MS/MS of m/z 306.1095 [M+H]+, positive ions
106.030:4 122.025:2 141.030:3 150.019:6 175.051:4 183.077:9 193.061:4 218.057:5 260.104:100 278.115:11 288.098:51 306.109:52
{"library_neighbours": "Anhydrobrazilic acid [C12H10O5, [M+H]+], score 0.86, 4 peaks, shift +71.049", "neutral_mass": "305.1012", "formula": "C14H15N3O5", "smiles": "CC(C)N1C(=O)CC(NC(=O)c2ccc(C(=O)O)nc2)C1=O", "instrument": "Bruker timsTOF Pro 2", "collision_energy": "20 eV", "ccs": "181.7"}
